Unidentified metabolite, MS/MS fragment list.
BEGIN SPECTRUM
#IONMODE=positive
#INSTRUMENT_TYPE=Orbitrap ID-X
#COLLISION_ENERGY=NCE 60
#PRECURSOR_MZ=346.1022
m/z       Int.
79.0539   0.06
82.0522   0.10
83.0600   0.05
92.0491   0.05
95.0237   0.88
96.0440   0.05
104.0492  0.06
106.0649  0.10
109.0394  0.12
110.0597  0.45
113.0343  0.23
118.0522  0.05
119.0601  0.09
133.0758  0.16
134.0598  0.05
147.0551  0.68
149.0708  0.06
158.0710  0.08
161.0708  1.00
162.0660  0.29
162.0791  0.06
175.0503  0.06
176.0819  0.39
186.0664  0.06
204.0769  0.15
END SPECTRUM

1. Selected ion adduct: [M+H]+
2. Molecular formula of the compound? C17H16FN3O2S
3. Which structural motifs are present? amide; thioether; benzene ring; furan; pyrazole; aryl fluoride
4. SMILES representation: Cn1nccc1-c1ccc(CNC(=O)CSc2ccc(F)cc2)o1
